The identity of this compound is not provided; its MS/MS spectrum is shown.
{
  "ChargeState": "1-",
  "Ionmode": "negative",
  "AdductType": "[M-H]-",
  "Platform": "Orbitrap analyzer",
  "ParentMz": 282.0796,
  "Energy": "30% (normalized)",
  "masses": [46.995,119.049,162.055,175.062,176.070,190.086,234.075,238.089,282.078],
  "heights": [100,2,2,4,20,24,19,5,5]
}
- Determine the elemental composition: C13H17NO4S
- Translate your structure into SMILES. COc1ccc(C(=O)NC(CCSC)C(=O)O)cc1
